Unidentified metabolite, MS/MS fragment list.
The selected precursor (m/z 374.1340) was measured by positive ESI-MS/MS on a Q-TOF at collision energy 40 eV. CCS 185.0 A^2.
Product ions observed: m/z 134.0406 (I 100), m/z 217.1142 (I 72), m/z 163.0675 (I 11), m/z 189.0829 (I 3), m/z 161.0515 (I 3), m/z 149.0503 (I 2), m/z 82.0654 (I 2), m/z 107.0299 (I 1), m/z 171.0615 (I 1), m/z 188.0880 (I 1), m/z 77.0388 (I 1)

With [M+H]+ as the ion type, we get M = 374.1340 - 1.0073 = 373.1267.
formula_candidates=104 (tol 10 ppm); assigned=C19H20FN3O2S; error=+1.9 ppm; rdbe=11
Sub-formulas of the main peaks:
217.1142 C13H14FN2+, loss of C6H7NO2S
163.0675 C9H8FN2+, loss of C10H13NO2S
134.0406 C8H5FN+, loss of C11H16N2O2S
Proposed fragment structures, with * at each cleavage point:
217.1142 *C1CCN(Cc2cc(C#N)ccc2F)CC1
134.0406 *Cc1cc(C#N)ccc1F
Annotated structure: N-{1-[(5-cyano-2-fluorophenyl)methyl]piperidin-4-yl}benzenesulfonamide (C19H20FN3O2S), N#Cc1ccc(F)c(CN2CCC(NS(=O)(=O)c3ccccc3)CC2)c1
